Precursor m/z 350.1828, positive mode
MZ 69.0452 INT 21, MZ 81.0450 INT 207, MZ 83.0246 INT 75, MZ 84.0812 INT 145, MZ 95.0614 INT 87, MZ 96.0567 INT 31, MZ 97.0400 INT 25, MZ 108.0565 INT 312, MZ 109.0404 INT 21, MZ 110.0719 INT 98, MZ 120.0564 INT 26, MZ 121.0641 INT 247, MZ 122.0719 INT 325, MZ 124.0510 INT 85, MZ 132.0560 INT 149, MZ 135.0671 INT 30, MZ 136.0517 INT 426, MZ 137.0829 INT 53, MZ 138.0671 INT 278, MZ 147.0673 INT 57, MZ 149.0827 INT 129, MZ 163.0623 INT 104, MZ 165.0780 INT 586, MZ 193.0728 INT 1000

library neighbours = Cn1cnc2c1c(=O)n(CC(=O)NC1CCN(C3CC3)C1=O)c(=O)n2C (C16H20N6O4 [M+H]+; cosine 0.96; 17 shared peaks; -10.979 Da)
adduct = [M+H]+
formula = C16H23N5O4
precursor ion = C16H24N5O4+
fragments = 193.0728 C8H9N4O2+; 165.0780 C7H9N4O+; 84.0812 C5H10N+
smiles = CCOC1CCCN(C(=O)Cn2c(=O)c3c(ncn3C)n(C)c2=O)C1
instrument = Bruker timsTOF Pro 2
collision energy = 60 eV
ccs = 176.9
